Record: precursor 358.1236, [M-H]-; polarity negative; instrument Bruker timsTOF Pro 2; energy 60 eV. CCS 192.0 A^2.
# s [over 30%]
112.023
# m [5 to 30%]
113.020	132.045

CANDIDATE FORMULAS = C18H21N3O3S (+1.4 ppm), C15H17N7O4 (-9.3 ppm), C14H25Cl2F2N3O (-9.5 ppm); 80 CHNOPSFCl formulas within 10 ppm
FORMULA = C18H21N3O3S
SMILES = CCc1ncc(C(=O)Nc2ccc(C)c(C(=O)N3CCOCC3)c2)s1
